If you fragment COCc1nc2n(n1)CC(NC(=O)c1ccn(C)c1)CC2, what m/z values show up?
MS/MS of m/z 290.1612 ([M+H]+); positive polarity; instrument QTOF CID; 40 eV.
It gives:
{"peaks": [[258.1361, 3], [241.1087, 4], [215.0939, 5], [203.0934, 6], [177.0777, 15], [134.0715, 100], [108.0445, 65], [107.0608, 3], [94.0653, 2], [80.0495, 2]]}
